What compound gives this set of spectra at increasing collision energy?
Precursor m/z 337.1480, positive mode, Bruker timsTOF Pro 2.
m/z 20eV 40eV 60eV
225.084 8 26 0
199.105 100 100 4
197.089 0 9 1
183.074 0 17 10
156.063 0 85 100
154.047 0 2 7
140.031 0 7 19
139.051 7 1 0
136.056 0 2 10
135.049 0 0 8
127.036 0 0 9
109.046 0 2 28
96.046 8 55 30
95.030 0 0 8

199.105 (C10H13F2N2+) dominates at low energy and 156.063 (C8H8F2N+) at high energy.
adduct: [M+H]+
fragments: 225.084 C11H11F2N2O+, 199.105 C10H13F2N2+, 183.074 C9H9F2N2+, 156.063 C8H8F2N+, 140.031 C7H4F2N+
formula: C16H18F2N4O2
smiles: Cc1ocnc1CNC(=O)N1CCN(c2cc(F)ccc2F)CC1
